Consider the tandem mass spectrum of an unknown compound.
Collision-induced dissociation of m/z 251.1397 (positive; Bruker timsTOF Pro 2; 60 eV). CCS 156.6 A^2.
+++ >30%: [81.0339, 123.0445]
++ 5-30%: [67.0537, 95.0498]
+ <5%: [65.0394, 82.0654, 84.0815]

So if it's [M+H]+, the molecule itself is 251.1397 - 1.0073 = 250.1324 Da.
Against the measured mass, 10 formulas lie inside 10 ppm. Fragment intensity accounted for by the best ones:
C13H18N2O3 +2.7 ppm, 100%
C8H19ClN6O +6.1 ppm, 59%
C7H19N6O2P +6.8 ppm, 47%
C11H15FN6 -7.2 ppm, 36%
Chosen: C13H18N2O3. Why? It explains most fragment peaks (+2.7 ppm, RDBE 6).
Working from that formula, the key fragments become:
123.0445 C7H7O2+, loss of C6H12N2O
95.0498 C6H7O+, loss of C7H12N2O2
81.0339 C5H5O+, loss of C8H14N2O2
67.0537 C5H7+, loss of C8H12N2O3
Everything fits Cc1cc(C(=O)N2CCC(C(N)=O)CC2)c(C)o1, a C13H18N2O3 molecule.
